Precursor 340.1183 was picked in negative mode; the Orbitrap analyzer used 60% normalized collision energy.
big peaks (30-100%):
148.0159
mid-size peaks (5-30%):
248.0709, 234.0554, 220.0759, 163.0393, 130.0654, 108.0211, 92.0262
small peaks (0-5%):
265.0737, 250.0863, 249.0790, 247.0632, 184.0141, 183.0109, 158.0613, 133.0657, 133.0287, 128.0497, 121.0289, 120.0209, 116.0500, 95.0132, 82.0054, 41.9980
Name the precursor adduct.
[M-H]-
Monoisotopic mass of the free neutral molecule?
341.1263
Which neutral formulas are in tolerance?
C19H19NO5 (-2.2 ppm), C10H21FN5O5P (-2.5 ppm), C9H21Cl2N9O (+2.8 ppm), C11H21ClFN5O4 (-3.0 ppm); 31 CHNOPSFCl formulas within 5 ppm
Write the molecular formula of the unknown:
C19H19NO5
Assigned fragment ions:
163.0393 C9H7O3-, 148.0159 C8H4O3-, 92.0262 C6H4O-
Which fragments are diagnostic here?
41.9980 = cyanate
How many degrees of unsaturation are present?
11
Substructures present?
carboxylic acid; amide; methoxy; benzene ring
Can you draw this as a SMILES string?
COc1ccc(OC)c(C(=O)N2CCc3c(cccc3C(=O)O)C2)c1
